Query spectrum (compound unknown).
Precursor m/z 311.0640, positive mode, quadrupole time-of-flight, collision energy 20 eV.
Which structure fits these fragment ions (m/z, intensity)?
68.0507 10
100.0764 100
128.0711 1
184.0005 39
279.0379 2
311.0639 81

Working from [M+H]+: M = 311.0640 - 1.0073 = 310.0567 Da.
Accurate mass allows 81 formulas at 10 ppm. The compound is C12H14N4O2S2 (+2.9 ppm, 8 rings plus double bonds).
Fragment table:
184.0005 C6H6N3S2+, loss of C6H9NO2
100.0764 C5H10NO+, loss of C7H5N3OS2
68.0507 C4H6N+, loss of C8H9N3O2S2
Bond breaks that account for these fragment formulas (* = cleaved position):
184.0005 *Nc1nc(-c2cccs2)ns1
100.0764 *C1CC(OC)CN1
68.0507 *C1CNC(*)C1
Name: (2R,4S)-4-methoxy-N-[3-(thiophen-2-yl)-1,2,4-thiadiazol-5-yl]pyrrolidine-2-carboxamide; Formula: C12H14N4O2S2; SMILES: n1c(-c2cccs2)nsc1NC(=O)C1CC(OC)CN1
